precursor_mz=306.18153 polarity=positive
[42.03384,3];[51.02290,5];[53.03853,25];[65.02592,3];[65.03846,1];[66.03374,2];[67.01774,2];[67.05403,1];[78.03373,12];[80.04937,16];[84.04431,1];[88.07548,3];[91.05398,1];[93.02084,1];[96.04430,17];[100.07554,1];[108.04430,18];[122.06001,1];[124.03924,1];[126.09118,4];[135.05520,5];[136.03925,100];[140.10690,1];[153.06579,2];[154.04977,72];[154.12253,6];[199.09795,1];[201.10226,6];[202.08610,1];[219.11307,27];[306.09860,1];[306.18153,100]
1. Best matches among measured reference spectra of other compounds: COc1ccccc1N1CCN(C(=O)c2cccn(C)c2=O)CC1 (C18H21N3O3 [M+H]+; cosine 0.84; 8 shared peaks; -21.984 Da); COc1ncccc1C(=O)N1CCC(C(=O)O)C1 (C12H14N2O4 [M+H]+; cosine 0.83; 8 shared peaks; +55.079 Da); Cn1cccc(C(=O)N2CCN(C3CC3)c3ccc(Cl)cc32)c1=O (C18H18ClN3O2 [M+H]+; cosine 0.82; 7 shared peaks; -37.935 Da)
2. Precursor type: [M+H]+
3. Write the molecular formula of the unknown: C16H23N3O3
4. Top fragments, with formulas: 219.11307 C12H15N2O2+; 136.03925 C7H6NO2+; 53.03853 C4H5+
5. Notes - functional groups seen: amide; tertiary amine; pyridine; morpholine
6. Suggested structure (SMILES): Cn1cccc(C(=O)NCC2(N3CCOCC3)CCC2)c1=O
7. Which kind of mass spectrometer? Orbitrap ID-X, MSn scans merged into one pseudo-MS2
8. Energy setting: stepped or merged NCE 20/40/45/60
